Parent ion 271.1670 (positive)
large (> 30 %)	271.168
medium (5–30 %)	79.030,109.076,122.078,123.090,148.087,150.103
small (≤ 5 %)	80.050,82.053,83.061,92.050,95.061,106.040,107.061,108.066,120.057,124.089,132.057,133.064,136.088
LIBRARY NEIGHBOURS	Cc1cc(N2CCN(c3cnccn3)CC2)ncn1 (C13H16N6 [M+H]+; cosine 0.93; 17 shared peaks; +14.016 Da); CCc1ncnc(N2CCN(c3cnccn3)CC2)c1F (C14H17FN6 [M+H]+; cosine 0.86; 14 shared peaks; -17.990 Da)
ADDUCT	[M+H]+
CANDIDATE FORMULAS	C14H18N6 (+1.6 ppm), C13H23ClN4 (-5.2 ppm), C11H24F2N2OS (+7.3 ppm), C10H24ClFN4O (-9.4 ppm); 13 CHNOPSFCl formulas within 10 ppm
FORMULA	C14H18N6
PRECURSOR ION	C14H19N6+
FRAGMENTS	150.103 C8H12N3+; 148.087 C8H10N3+; 109.076 C6H9N2+; 79.030 C4H3N2+
SMILES	Cc1cc(N2CCN(c3cnccn3)CC2)nc(C)n1
INSTRUMENT	Bruker timsTOF Pro 2
COLLISION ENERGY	20/40/60 eV combined
CCS	168.4
